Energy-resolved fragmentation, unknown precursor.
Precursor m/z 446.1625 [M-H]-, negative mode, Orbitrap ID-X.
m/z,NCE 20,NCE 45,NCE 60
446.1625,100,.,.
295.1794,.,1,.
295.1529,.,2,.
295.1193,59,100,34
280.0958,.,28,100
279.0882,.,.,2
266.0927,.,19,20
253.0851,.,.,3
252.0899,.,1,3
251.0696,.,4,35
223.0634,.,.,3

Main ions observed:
295.1193 C16H15N4O2-, 266.0927 C15H12N3O2-
Predicted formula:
C24H22FN5O3
Propose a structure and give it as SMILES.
COc1ccc(-c2cc3nc4c(c(=O)n3[nH]2)CN(C(=O)NCc2cccc(F)c2)CC4)cc1
